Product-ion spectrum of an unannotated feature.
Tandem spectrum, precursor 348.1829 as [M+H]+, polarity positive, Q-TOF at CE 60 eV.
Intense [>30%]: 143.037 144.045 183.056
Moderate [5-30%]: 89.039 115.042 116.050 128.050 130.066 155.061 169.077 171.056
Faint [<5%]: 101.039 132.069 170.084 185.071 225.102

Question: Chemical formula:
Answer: C20H21N5O
Question: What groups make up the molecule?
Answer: amide; nitrile; benzene ring; indole; pyrrolidine; pyrazole
Question: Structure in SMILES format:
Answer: c1ccc2cc(C(=O)N3CCCC3Cn3cc(C)cn3)n(CC#N)c2c1
